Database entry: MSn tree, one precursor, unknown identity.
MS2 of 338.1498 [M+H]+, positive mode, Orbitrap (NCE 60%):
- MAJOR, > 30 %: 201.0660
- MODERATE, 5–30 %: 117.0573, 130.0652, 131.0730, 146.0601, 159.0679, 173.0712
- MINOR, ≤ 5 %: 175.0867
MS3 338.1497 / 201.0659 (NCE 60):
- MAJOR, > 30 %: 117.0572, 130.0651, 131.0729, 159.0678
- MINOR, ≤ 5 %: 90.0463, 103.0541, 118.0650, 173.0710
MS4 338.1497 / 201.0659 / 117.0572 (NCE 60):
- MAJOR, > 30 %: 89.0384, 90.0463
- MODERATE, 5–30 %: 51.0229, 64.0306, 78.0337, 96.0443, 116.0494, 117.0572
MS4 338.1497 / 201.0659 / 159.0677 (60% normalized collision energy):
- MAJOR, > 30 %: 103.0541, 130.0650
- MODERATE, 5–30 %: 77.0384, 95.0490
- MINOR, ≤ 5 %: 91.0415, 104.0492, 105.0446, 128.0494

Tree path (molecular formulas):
C19H20N3O3+, minus C8H11NO gives C11H9N2O2+, minus C3H2NO2 gives C8H7N+
C19H20N3O3+, minus C8H11NO gives C11H9N2O2+, minus CNO gives C10H9NO+
Question: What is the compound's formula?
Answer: C19H19N3O3
Question: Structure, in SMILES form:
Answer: CCOc1ccc(NC(=O)NCc2ccnc(-c3ccco3)c2)cc1
